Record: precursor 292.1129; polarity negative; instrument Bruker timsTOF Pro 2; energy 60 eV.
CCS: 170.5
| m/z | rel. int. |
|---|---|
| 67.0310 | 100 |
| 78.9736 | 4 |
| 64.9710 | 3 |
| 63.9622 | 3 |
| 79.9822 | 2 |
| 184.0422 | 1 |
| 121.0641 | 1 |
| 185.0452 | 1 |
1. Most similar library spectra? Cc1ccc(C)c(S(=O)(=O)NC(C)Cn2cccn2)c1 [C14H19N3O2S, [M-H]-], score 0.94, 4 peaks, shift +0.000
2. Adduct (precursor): [M-H]-
3. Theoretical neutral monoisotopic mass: 293.1198
4. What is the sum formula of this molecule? C14H19N3O2S
5. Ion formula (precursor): C14H18N3O2S-
6. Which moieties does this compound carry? sulfonamide; benzene ring; imidazole
7. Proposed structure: Cc1ccc(C)c(S(=O)(=O)NCCCn2ccnc2)c1
